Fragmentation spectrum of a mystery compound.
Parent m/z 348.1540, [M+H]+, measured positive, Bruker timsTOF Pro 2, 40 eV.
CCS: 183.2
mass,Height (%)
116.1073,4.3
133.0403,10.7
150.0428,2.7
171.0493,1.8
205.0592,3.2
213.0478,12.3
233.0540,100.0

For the [M+H]+ case the neutral comes to 348.1540 - 1.0073 = 347.1467 Da.
Formula: C15H20F3N3O3, +3.0 ppm, RDBE 6 (one of 61 candidates at 10 ppm).
Product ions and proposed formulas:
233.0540 C9H8F3N2O2+, loss of C6H13NO
205.0592 C8H8F3N2O+, loss of C7H13NO2
116.1073 C6H14NO+, loss of C9H7F3N2O2
Spectrum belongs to 2-ethyl-N-{[2-(2,2,2-trifluoroethoxy)pyridin-4-yl]methyl}morpholine-4-carboxamide (C15H20F3N3O3); structure given as CCC1CN(C(=O)NCc2ccnc(OCC(F)(F)F)c2)CCO1.
